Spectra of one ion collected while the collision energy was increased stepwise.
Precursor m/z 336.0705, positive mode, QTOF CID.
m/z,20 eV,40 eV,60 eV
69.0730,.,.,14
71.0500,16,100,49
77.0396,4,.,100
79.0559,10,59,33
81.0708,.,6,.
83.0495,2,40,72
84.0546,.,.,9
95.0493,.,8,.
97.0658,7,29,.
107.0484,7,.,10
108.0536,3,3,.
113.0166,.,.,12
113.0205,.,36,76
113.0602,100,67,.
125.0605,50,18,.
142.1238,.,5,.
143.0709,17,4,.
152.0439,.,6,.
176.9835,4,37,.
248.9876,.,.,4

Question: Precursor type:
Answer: [M+H]+
Question: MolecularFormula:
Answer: C13H15F2NO5S
Question: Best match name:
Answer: 2-[4-(3,4-difluorobenzenesulfonamido)oxan-4-yl]acetic acid
Question: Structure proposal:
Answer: N(C1(CC(=O)O)CCOCC1)S(=O)(=O)c1ccc(F)c(F)c1
